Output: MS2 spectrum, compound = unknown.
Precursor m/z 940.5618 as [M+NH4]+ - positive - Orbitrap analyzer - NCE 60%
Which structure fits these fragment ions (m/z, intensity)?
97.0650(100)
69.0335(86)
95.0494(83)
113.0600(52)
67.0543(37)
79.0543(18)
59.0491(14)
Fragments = 113.0600 C6H9O2+, 97.0650 C6H9O+, 95.0494 C6H7O+, 79.0543 C6H7+, 69.0335 C4H5O+, 67.0543 C5H7+, 59.0491 C3H7O+
Formula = C49H78O16
Rdbe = 11
Np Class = Terpenoids; Steroids; Pregnane steroids
Smiles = OC1C(C)OC(OC2C(C)OC(OC3C(C)OC(OC4CCC5(C)C(=CCC6(O)C5CC(OC(=O)C=C(C)C(C)C)C5(C)C(O)(C(C)=O)CCC65O)C4)CC3OC)CC2OC)CC1OC
Name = Qingyangshengenin B
